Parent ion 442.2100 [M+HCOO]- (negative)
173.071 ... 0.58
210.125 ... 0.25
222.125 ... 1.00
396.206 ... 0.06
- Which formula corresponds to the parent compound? C21H27N5O3
- Write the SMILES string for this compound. CC(CNC(=O)N1CCC(NC(=O)C2CC2)CC1)c1nc(-c2ccccc2)no1
- Instrument: Bruker timsTOF Pro 2
- Collision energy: 20/40/60 eV combined
- CCS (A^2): 216.5
